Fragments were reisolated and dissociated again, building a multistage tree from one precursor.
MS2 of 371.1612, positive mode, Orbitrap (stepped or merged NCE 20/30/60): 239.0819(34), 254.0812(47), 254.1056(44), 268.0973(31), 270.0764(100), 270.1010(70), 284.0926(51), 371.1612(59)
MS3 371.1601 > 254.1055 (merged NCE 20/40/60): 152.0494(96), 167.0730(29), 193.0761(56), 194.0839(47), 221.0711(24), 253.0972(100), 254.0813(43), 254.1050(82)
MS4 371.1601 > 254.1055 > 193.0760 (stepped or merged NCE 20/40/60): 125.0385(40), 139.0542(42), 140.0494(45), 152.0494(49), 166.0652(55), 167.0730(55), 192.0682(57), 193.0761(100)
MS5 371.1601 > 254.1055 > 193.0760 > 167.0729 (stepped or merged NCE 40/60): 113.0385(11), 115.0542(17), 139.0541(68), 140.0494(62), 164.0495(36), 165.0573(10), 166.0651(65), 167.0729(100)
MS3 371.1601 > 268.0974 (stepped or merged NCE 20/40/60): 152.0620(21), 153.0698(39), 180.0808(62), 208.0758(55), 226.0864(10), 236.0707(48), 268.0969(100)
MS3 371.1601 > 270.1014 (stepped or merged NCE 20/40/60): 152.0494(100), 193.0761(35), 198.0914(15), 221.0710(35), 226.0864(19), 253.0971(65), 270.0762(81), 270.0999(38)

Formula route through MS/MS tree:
C20H23N2O5+ -(C5H9O3)-> C15H14N2O2+ -(C2H5O2)-> C13H9N2+ -(CN)-> C12H9N+
C20H23N2O5+ -(C4H9NO2)-> C16H14NO3+
C20H23N2O5+ -(C5H9O2)-> C15H14N2O3+
Ion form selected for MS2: [M+H]+
Anyone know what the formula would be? C20H22N2O5
Translate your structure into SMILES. COC(=O)c1c(C)nc(C)c(C(=O)OCC(C)C)c1-c1ccccc1N=O
Name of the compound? Dehydronitrosonisoldipine
